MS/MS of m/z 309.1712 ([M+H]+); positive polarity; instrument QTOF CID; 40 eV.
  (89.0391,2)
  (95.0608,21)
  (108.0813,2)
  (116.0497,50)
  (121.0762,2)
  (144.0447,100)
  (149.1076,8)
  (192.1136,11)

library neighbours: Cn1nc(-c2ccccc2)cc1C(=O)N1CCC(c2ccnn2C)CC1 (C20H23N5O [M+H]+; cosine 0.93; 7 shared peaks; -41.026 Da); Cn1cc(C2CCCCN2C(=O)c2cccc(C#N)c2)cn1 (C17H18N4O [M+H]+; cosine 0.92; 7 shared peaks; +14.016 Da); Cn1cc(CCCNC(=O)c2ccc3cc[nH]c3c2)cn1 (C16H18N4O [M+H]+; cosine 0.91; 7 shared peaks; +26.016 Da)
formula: C18H20N4O
precursor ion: C18H21N4O+
groups: amide, benzene ring, indole, pyrrolidine, pyrazole
smiles: Cn1cc(CC2CCN(C(=O)c3cccc4[nH]ccc34)C2)cn1
name: 4-{3-[(1-methyl-1H-pyrazol-4-yl)methyl]pyrrolidine-1-carbonyl}-1H-indole
